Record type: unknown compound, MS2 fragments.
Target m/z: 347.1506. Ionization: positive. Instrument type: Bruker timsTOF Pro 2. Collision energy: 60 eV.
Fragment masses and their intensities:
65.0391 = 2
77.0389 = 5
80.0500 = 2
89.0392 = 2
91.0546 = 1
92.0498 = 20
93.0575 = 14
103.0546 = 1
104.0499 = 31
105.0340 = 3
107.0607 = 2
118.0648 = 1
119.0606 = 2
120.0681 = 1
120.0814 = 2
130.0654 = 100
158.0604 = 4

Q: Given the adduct [M+H]+, what is the neutral mass? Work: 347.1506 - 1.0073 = 346.1433 Da.
72 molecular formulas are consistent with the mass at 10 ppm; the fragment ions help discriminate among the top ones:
C11H20FN8O2P +0.7 ppm, 100%
C20H18N4O2 +1.0 ppm, 99%
C10H16F2N10O2 +2.2 ppm, 100%
C17H19FN4O3 -2.3 ppm, 100%
C15H18F4N4O +4.8 ppm, 100%
No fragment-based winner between C20H18N4O2 and C10H16F2N10O2; C20H18N4O2 is assigned (+1.0 ppm, RDBE 14).
Fragment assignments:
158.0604 C10H8NO+, loss of C10H11N3O
130.0654 C9H8N+, loss of C11H11N3O2
104.0499 C7H6N+, loss of C13H13N3O2
93.0575 C6H7N+, loss of C14H12N3O2
92.0498 C6H6N+, loss of C14H13N3O2
77.0389 C6H5+, loss of C14H14N4O2; phenyl
Rough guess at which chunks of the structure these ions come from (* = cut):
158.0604 *c1oc(-c2ccccc2)nc1C
93.0575 *Cc1cccnc1
92.0498 *Cc1cccnc1
77.0389 *c1ccccc1
Taken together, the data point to Cc1nc(-c2ccccc2)oc1C(=O)N(CCC#N)Cc1cccnc1 (C20H18N4O2).
